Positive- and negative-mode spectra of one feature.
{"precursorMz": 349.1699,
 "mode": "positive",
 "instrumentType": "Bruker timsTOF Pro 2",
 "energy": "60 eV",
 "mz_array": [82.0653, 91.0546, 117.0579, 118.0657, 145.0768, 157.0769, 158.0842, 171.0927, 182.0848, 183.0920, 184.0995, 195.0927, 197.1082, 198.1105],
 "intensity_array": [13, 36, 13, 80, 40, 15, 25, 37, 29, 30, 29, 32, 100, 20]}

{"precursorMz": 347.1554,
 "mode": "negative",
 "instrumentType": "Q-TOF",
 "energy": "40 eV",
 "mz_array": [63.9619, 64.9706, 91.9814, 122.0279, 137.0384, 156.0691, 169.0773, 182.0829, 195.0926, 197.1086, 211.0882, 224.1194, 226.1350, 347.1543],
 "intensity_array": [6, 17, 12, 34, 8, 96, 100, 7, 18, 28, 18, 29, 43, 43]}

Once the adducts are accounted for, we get 348.1626 from 349.1699 as [M+H]+; 348.1627 from 347.1554 as [M-H]-.
{"formula": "C17H24N4O2S", "fragments": "from the [M-H]- precursor, 226.1350 C14H16N3-, 224.1194 C14H14N3-, 169.0773 C11H9N2-, 156.0691 C10H8N2-, 122.0279 C3H8NO2S-", "smiles": "c1ccccc1-c1c[nH]c(C2CCCN(S(=O)(=O)N(C)CC)C2)n1"}
